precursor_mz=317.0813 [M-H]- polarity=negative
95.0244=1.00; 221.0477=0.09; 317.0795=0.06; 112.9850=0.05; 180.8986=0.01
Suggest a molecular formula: C15H15ClN4O2
Q: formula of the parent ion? C15H14ClN4O2-
What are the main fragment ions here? 95.0244 C4H3N2O-
Top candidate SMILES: N(C(=O)N1CCC(Oc2ccncn2)C1)c1ccc(Cl)cc1
Which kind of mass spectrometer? Orbitrap ID-X
Energy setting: NCE 15%
